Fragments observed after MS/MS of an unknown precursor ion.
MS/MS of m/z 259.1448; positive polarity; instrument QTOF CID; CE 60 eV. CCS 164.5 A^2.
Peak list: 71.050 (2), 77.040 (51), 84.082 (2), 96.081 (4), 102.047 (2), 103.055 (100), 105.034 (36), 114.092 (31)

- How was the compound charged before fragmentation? [M+H]+
- Give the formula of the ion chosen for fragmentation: C15H19N2O2+
- Assigned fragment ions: 114.092 C6H12NO+; 96.081 C6H10N+; 77.040 C6H5+
- Which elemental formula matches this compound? C15H18N2O2
- Sum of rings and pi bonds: 8
- Functional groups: alcohol, tertiary amine, benzene ring, piperidine
- Propose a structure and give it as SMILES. OC1CCN(Cc2ncc(-c3ccccc3)o2)CC1
